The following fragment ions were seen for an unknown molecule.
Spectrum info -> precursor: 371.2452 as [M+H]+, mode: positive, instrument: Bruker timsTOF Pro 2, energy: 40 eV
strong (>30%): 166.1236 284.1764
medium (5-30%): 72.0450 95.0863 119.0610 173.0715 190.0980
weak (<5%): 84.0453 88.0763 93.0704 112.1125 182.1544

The [M+H]+ assignment implies a neutral mass of 371.2452 - 1.0073 = 370.2379 Da.
Candidates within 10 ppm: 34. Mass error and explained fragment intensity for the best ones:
C14H30N10S +1.0 ppm, 95%
C21H30N4O2 +2.8 ppm, 100%
C19H29F3N4 +9.4 ppm, 95%
Most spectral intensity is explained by C21H30N4O2; it sits at +2.8 ppm with RDBE 9.
How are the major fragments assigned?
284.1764 C17H22N3O+, loss of morpholine (C4H9NO)
190.0980 C10H12N3O+, loss of C11H19NO
173.0715 C10H9N2O+, loss of C11H22N2O
166.1236 C10H16NO+, loss of C11H15N3O
119.0610 C7H7N2+, loss of C14H24N2O2
95.0863 C7H11+, loss of C14H20N4O2
72.0450 C3H6NO+, loss of C18H25N3O
Best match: O=C(CCn1cnc2ccccc21)NCC1(N2CCOCC2)CCCCC1 [C21H30N4O2]
